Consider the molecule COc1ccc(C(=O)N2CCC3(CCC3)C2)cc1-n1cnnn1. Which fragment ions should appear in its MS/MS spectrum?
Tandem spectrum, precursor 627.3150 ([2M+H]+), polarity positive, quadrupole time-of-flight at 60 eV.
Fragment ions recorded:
m/z RA
93.0702 0.03
95.0859 0.16
147.0557 0.04
149.0715 0.03
175.0508 1.00
258.1244 0.03
286.1559 0.27
Collision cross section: 251.3
